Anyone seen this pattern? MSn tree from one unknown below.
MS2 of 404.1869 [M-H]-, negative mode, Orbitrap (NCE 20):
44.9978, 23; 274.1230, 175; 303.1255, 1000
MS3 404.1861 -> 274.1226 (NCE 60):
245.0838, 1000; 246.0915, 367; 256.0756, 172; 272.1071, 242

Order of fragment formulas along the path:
C25H26NO4- -(C6H10O3)-> C19H16NO-
Which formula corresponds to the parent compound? C25H27NO4. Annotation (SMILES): CC(C)(C)OC(C(=O)O)c1c(C)nc2ccccc2c1-c1ccc2c(c1)CCCO2.
